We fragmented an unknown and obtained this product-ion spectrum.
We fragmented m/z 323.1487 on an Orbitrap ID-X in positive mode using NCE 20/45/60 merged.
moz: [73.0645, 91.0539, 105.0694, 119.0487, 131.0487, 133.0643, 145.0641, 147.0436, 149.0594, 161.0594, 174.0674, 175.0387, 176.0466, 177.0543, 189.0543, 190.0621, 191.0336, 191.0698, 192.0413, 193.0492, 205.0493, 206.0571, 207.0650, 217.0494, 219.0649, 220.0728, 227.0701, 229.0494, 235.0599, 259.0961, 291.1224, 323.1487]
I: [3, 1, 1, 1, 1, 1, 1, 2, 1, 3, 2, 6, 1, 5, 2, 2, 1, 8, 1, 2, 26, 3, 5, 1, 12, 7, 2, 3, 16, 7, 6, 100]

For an [M+H]+ ion, the uncharged species has mass 323.1487 - 1.0073 = 322.1414 Da.
Only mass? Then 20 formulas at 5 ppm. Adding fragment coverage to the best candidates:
C15H24F2O3S 0.0 ppm, 77%
C17H22O6 -0.7 ppm, 90%
C11H23N4O5P +2.5 ppm, 42%
C10H19FN6O5 +4.1 ppm, 75%
C8H21F3N6O2S +4.8 ppm, 71%
Fragments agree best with C17H22O6, which has 7 rings plus double bonds and a -0.7 ppm error.
Proposed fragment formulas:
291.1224 C16H19O5+, loss of methanol (CH4O)
259.0961 C15H15O4+, loss of C2H8O2
235.0599 C12H11O5+, loss of C5H12O
220.0728 C12H12O4+, loss of C5H11O2
219.0649 C12H11O4+, loss of C5H12O2
207.0650 C11H11O4+, loss of C6H12O2
205.0493 C11H9O4+, loss of C6H14O2
191.0698 C11H11O3+, loss of C6H12O3
175.0387 C10H7O3+, loss of C7H16O3
Here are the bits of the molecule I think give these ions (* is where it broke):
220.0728 *Cc1c(OC)cc2oc(=O)ccc2c1OC
219.0649 *Cc1c(OC)cc2oc(=O)ccc2c1OC
207.0650 *c1c(OC)cc2oc(=O)ccc2c1OC
205.0493 *c1c(OC)cc2oc(=O)ccc2c1OC
Predicted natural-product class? Shikimates and Phenylpropanoids; Coumarins
These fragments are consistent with 6-[(2S)-2-hydroxy-3-methoxy-3-methylbutyl]-5,7-dimethoxychromen-2-one, C17H22O6 (COc1cc2oc(=O)ccc2c(OC)c1CC(O)C(C)(C)OC).
